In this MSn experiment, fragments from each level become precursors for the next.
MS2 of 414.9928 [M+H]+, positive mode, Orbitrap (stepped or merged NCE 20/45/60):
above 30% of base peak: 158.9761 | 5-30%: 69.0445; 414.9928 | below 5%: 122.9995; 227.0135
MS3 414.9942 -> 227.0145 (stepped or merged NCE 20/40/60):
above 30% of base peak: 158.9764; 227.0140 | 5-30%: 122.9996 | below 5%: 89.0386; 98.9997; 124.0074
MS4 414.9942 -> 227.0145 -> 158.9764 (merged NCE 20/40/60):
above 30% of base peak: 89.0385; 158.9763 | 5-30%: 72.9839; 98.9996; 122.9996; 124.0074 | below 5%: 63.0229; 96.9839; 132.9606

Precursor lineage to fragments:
C18H15Cl4N2O+ -(C8H6Cl2O)-> C10H9Cl2N2+ -(C3H4N2)-> C7H5Cl2+
Give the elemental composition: C18H14Cl4N2O. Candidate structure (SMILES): Clc1ccc(COC(Cn2ccnc2)c2ccc(Cl)cc2Cl)c(Cl)c1. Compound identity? Miconazole.
